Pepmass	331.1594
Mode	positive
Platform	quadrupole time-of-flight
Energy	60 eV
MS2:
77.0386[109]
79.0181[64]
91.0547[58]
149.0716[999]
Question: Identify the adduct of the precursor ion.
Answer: [M+H]+
Question: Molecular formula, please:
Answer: C17H22N4OS
Question: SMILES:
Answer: Cc1cnc(C2CCN(C(=O)c3cc4n(n3)CCCC4)CC2)s1
Question: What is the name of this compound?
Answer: 4-(5-methyl-1,3-thiazol-2-yl)-1-{4H,5H,6H,7H-pyrazolo[1,5-a]pyridine-2-carbonyl}piperidine
